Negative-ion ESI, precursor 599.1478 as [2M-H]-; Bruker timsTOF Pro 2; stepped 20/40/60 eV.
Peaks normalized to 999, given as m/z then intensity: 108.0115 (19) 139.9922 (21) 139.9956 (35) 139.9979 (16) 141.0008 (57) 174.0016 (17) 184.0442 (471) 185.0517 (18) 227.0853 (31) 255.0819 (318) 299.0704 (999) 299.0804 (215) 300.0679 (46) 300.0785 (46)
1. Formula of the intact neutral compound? C12H16N2O5S
2. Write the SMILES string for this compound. N(C)(C)S(=O)(=O)c1ccc(C(=O)NC(C)C(=O)O)cc1
3. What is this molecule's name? 2-{[4-(dimethylsulfamoyl)phenyl]formamido}propanoic acid
